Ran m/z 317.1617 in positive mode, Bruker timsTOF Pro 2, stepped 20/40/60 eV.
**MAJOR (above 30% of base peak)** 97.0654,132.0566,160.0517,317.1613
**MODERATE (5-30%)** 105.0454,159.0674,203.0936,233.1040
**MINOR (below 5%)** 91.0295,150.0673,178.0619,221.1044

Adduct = [M+H]+
Formula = C16H20N4O3
Smiles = Cn1cnc2c(C(=O)N3CCOC4(CCCOC4)C3)ccnc21
